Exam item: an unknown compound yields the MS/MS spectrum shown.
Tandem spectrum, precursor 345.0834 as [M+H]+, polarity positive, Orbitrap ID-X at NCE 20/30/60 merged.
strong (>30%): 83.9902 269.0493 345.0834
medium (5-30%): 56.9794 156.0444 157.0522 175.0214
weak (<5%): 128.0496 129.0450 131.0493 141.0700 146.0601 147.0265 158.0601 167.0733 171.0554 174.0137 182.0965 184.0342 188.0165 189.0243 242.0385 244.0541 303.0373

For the [M+H]+ case the neutral comes to 345.0834 - 1.0073 = 344.0761 Da.
Even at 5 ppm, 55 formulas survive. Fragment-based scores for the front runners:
C15H18ClFN2O2S -0.1 ppm, 100%
C14H18FN2O3PS +0.4 ppm, 99%
C16H16N4OS2 -1.2 ppm, 100%
Tie-break: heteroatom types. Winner C16H16N4OS2 (-1.2 ppm, RDBE 11); runner-up C15H18ClFN2O2S needs more element kinds.
Peak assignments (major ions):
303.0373 C13H11N4OS2+, loss of propene (C3H6)
269.0493 C13H9N4OS+, loss of C3H8S
56.9794 C2HS+, loss of C14H16N4OS
Cleavage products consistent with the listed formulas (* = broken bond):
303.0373 *SCc1nnc2sc(-c3oc4ccccc4c3C)nn12
269.0493 *Cc1nnc2sc(-c3oc4ccccc4c3C)nn12
Best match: Cc1c(-c2nn3c(CSC(C)C)nnc3s2)oc2ccccc12 [C16H16N4OS2]
